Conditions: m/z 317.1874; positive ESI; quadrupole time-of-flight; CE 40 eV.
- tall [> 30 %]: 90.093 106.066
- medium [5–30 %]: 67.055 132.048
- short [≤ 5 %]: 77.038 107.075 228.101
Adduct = [M+H]+
Candidate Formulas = C9H26FN6O3P (+4.2 ppm), C18H24N2O3 (+4.5 ppm), C13H24F4N2O2 (+8.6 ppm), C11H21FN8O2 (+9.4 ppm); 25 CHNOPSFCl formulas within 10 ppm
Formula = C18H24N2O3
Fragments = 106.066 C7H8N+; 90.093 C4H12NO+; 77.038 C6H5+; 67.055 C5H7+
Name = N-(4-{[(1-hydroxybutan-2-yl)carbamoyl]methyl}phenyl)cyclopent-3-ene-1-carboxamide
Smiles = CCC(CO)NC(=O)Cc1ccc(NC(=O)C2CC=CC2)cc1
